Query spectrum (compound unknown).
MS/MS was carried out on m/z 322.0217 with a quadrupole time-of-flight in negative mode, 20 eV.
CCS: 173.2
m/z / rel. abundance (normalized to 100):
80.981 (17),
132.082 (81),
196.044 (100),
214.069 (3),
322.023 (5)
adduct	[M-H]-
neutral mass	323.0286
precursor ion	C14H12NO4S2-
fragments	196.044 C9H10NO2S-, 132.082 C9H10N-, 80.981 C4HS-
formula	C14H13NO4S2
smiles	CC1Cc2ccccc2N1S(=O)(=O)c1cc(C(=O)O)cs1
